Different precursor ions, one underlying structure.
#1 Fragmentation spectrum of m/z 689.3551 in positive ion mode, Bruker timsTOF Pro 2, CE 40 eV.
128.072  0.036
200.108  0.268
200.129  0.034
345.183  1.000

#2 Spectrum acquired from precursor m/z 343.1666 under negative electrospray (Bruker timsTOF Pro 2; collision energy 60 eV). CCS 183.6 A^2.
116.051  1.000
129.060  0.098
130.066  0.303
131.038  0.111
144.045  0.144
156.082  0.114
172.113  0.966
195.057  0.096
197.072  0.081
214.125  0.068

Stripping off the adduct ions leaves 344.1739 from 689.3551 as [2M+H]+, 344.1739 from 343.1666 as [M-H]-.
Predicted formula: C19H24N2O4
Peak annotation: from the [M-H]- precursor, 172.113 C12H14N-; 156.082 C11H10N-; 144.045 C9H6NO-; 130.066 C9H8N-; 116.051 C8H6N-
Structure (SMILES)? c1(C(=O)N2CCOC(CC(=O)O)C2)cn(CC(C)C)c2ccccc12
